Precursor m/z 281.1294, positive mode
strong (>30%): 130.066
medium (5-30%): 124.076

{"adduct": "[M+H]+", "candidate_formulas": "C11H22Cl2N4 (-0.1 ppm), C9H18ClFN6O (+2.4 ppm), C17H16N2O2 (+3.4 ppm); 23 CHNOPSFCl formulas within 10 ppm", "formula": "C17H16N2O2", "smiles": "C#Cc1cccc(NCC(=O)Nc2cccc(OC)c2)c1", "instrument": "Bruker timsTOF Pro 2", "collision_energy": "20 eV", "ccs": "172.7"}
